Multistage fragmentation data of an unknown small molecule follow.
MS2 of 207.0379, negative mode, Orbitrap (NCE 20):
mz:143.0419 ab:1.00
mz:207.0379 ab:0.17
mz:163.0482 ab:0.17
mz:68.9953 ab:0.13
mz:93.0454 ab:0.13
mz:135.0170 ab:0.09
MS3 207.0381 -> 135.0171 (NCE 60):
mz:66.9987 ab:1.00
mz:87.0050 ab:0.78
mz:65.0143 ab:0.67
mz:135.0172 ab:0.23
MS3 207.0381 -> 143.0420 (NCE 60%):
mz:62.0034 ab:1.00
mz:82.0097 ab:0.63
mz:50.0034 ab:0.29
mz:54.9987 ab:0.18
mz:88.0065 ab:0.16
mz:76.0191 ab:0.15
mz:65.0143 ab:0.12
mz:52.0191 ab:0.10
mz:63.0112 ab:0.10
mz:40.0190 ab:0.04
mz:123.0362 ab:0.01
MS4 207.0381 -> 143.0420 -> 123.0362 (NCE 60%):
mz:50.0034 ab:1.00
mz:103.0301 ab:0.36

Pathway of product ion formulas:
C7H6F3N2O2- -(C3H4O2)-> C4H2F3N2-
C7H6F3N2O2- -(CHFO2)-> C6H5F2N2- -(FH)-> C6H4FN2-
{"adduct": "[M-H]-", "formula": "C7H7F3N2O2", "smiles": "c1(C(F)(F)F)ccn(C(C)C(=O)O)n1"}
